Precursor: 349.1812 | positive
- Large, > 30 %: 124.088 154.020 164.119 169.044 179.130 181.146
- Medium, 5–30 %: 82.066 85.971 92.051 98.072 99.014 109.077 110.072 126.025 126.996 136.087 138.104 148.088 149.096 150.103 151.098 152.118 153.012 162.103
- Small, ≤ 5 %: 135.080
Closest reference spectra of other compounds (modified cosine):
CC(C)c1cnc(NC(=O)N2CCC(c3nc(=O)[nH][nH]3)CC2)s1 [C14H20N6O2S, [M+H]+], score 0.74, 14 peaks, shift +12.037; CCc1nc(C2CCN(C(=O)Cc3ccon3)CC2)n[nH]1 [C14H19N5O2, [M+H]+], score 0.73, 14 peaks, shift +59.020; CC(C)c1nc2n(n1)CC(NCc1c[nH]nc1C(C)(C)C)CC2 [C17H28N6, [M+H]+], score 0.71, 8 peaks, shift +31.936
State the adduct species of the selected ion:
[M+H]+
Which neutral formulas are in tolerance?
C16H24N6OS (+2.0 ppm), C21H21FN4 (-3.2 ppm), C16H21FN6O2 (+8.4 ppm); 47 CHNOPSFCl formulas within 10 ppm
Assigned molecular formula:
C16H24N6OS
What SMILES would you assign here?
CCc1nc(C2CCN(C(=O)Nc3ncc(C(C)C)s3)CC2)n[nH]1
Instrument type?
Bruker timsTOF Pro 2
Energy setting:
60 eV
CCS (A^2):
192.4
